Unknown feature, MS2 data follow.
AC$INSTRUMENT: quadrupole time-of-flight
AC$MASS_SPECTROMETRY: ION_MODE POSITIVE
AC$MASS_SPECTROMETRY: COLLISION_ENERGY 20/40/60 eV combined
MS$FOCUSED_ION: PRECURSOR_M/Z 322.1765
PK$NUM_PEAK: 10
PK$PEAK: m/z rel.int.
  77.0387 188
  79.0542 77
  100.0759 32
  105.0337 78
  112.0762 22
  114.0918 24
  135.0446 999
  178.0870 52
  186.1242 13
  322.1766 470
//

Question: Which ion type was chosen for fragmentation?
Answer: [M+H]+
Question: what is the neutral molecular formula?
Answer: C16H23N3O4
Question: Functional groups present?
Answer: amide; tertiary amine; benzene ring; morpholine
Question: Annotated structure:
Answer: C1CN(C)CC(CN(CC(N)=O)Cc2cccc3c2OCO3)O1
